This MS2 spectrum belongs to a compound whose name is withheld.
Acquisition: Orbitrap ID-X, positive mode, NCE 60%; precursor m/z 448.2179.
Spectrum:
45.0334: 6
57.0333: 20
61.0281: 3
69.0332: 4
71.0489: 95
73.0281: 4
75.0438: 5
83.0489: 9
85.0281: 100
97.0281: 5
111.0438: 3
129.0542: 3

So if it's [M+NH4]+, the molecule itself is 448.2179 - 18.0338 = 430.1841 Da.
Searched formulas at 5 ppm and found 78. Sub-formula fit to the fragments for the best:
C20H30O10 +0.4 ppm, 100%
C21H34O5S2 -1.6 ppm, 100%
C21H26N4O6 -2.7 ppm, 100%
Result: C20H30O10 (+0.4 ppm, RDBE 6). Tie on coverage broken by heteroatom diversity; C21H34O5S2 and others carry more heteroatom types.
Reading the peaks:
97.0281 C5H5O2+, loss of C15H29NO8
85.0281 C4H5O2+, loss of C16H29NO8
83.0489 C5H7O+, loss of C15H27NO9
75.0438 C3H7O2+, loss of C17H27NO8
73.0281 C3H5O2+, loss of C17H29NO8
71.0489 C4H7O+, loss of C16H27NO9
69.0332 C4H5O+, loss of C16H29NO9
57.0333 C3H5O+, loss of C17H29NO9
45.0334 C2H5O+, loss of C18H29NO9
Structural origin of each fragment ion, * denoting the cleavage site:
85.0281 *C(C)C(O)C(*)O
75.0438 *OC(C)C(*)O
73.0281 *OC(C)C(*)O
57.0333 *C(C)C(*)O
NP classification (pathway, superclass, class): Shikimates and Phenylpropanoids; Phenylethanoids (C6-C2); Phenylethanoids
Confirmed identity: 2-Phenylethyl D-rutinoside, C20H30O10, OC1C(C)OC(OCC2OC(OCCc3ccccc3)C(O)C(O)C2O)C(O)C1O
